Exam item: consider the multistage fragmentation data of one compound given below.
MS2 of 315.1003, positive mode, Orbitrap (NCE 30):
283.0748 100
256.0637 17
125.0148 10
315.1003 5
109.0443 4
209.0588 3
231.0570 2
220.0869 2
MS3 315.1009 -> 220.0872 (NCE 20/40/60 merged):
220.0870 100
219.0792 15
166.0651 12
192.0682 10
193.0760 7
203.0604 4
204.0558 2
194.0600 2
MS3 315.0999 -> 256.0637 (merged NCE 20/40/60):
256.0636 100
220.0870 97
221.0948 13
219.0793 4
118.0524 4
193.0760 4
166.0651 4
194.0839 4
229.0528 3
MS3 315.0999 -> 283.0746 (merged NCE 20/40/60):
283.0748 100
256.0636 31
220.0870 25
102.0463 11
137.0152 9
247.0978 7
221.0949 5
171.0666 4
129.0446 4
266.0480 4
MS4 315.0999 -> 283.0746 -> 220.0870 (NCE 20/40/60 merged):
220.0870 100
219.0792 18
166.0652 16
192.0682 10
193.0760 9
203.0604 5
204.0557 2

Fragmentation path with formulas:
C16H16ClN4O+ -(CH4O)-> C15H12ClN4+
Adduct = [M+H]+
Formula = C16H15ClN4O
Smiles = c1cnc2ncnc(NCC(OC)c3ccccc3Cl)c2c1
